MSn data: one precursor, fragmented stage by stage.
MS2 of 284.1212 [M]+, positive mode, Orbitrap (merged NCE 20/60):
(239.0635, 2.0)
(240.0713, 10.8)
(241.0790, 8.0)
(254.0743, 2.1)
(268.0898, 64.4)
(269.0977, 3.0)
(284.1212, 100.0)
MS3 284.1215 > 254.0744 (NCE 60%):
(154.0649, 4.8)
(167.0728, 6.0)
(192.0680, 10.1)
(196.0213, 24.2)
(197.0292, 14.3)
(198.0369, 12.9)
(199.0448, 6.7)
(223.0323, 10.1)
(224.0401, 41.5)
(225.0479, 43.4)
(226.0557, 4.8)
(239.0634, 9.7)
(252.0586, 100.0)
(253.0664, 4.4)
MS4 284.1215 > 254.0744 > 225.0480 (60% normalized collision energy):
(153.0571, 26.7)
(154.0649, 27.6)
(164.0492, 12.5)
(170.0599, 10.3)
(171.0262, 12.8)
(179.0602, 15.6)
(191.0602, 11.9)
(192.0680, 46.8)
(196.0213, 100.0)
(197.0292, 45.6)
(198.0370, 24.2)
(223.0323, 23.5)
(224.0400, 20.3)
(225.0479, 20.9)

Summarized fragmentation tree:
C16H18N3S+ -(C2H6)-> C14H12N3S+ -(CH3N)-> C13H9N2S+
formula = C16H18N3S+
smiles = CN(C)c1ccc2nc3ccc(=[N+](C)C)cc-3sc2c1
name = 3-N,3-N,7-N,7-N-tetramethylphenothiazin-5-ium-3,7-diamine
